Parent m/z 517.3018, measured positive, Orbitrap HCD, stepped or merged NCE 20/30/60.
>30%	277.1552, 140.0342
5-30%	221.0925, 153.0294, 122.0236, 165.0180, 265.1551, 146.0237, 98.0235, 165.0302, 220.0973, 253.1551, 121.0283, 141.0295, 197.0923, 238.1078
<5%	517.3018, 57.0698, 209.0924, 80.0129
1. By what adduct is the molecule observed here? [M+H]+
2. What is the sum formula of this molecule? C27H40N4O6
3. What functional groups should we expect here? imide; urea
4. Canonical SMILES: CCCCN1C(=O)C(=CC=CC2C(=O)N(CCCC)C(=O)N(CCCC)C2=O)C(=O)N(CCCC)C1=O
5. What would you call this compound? DiBAC4(3)
